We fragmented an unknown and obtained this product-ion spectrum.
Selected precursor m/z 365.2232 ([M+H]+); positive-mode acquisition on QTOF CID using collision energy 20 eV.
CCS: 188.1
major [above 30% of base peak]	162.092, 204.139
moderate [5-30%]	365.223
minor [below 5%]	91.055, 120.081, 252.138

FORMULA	C23H28N2O2
SMILES	CC(=O)Nc1cccc(C(C)N(Cc2ccccc2)C(=O)C2CCCC2)c1
